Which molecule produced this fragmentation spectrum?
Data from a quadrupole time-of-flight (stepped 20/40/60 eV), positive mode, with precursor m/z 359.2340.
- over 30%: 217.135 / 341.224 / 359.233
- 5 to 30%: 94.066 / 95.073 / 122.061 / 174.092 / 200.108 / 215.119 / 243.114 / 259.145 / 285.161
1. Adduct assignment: [M+H]+
2. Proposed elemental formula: C21H30N2O3
3. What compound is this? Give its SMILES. Cc1cccc2nc(C3CCN(C(=O)CC(O)CC(C)(C)C)CC3)oc12
